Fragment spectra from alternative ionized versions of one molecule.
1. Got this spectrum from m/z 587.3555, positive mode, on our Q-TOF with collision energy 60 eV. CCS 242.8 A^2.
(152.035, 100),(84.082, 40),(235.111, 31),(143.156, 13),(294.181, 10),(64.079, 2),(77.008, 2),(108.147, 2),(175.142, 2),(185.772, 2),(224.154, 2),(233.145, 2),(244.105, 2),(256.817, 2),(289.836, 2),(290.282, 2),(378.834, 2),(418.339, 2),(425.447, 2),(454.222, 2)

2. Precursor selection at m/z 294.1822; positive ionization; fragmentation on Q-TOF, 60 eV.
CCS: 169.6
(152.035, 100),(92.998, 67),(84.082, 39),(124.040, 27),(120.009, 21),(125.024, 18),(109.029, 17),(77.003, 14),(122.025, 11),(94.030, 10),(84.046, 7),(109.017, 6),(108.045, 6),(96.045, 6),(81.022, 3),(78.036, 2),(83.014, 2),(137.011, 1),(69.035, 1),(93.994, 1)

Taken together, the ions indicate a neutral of 293.1741 from 587.3555 as [2M+H]+, 293.1749 from 294.1822 as [M+H]+.
Question: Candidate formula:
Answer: C15H23N3O3
Question: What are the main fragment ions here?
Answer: from the [2M+H]+ precursor, 294.181 C15H24N3O3+, 152.035 C7H6NO3+, 143.156 C8H19N2+, 84.082 C5H10N+
Question: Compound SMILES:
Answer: COc1cc(=O)[nH]cc1C(=O)N1CCCC(NC(C)C)C1
Question: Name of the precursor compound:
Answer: 4-methoxy-5-{3-[(propan-2-yl)amino]piperidine-1-carbonyl}-1,2-dihydropyridin-2-one
